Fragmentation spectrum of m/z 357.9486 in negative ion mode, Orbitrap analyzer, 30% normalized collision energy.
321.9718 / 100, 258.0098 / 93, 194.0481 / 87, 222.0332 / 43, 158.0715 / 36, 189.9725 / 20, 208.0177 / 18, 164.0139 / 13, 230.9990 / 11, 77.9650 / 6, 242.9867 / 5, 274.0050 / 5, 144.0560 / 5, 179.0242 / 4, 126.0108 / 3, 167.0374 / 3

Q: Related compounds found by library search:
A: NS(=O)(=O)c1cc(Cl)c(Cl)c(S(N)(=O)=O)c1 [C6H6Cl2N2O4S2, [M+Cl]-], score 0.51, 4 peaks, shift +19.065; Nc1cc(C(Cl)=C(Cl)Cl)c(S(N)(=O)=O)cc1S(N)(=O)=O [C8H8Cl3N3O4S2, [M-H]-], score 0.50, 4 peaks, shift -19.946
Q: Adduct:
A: [M-H]-
Q: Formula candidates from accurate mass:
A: C11HF3N3O6P (+1.0 ppm), C9H11Cl2N3O4S2 (-2.6 ppm), C8H2F5N5O2S2 (-3.2 ppm); 49 CHNOPSFCl formulas within 5 ppm
Q: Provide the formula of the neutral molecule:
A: C9H11Cl2N3O4S2
Q: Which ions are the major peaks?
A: 321.9718 C9H9ClN3O4S2-; 258.0098 C9H9ClN3O2S-; 242.9867 C8H6ClN3O2S-; 230.9990 C8H8ClN2O2S-; 222.0332 C9H8N3O2S-; 208.0177 C8H6N3O2S-; 189.9725 C6H5ClNO2S-; 77.9650 NO2S-
Q: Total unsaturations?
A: 5
Q: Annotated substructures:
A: aniline nitrogen; sulfonamide; benzene ring; aryl chloride
Q: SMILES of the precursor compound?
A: CN1C(CCl)Nc2cc(Cl)c(S(N)(=O)=O)cc2S1(=O)=O
Q: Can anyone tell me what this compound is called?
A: methyclothiazide
